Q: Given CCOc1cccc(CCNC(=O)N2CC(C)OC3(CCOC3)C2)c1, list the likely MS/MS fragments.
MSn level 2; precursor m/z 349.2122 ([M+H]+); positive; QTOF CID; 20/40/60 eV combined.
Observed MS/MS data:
70.0657 | 8.5 = C4H8N+
71.0498 | 4.4 = C4H7O+
77.0392 | 2.6 = C6H5+
83.0496 | 22.4 = C5H7O+
84.0449 | 5.6 = C4H6NO+
88.0762 | 31.2 = C4H10NO+
101.0602 | 13.8 = C5H9O2+
103.0547 | 2.9 = C8H7+
121.0652 | 10.6 = C8H9O+
140.1072 | 5.0 = C8H14NO+
149.0965 | 4.8 = C10H13O+
156.1021 | 8.0 = C8H14NO2+
158.1178 | 100.0 = C8H16NO2+
184.0972 | 16.0 = C9H14NO3+
192.1022 | 5.4 = C11H14NO2+
349.2124 | 58.2 = C19H29N2O4+
CCS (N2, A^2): 181.3
